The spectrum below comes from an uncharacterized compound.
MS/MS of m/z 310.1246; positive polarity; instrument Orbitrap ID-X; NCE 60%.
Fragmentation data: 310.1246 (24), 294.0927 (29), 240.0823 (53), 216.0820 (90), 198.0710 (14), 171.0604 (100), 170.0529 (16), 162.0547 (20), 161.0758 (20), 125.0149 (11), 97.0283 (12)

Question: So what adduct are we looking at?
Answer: [M+H]+
Question: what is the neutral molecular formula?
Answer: C19H16FNO2
Question: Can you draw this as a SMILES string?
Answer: c1cc(F)ccc1-c1cc(O)c(CC)c(=O)n1-c1ccccc1
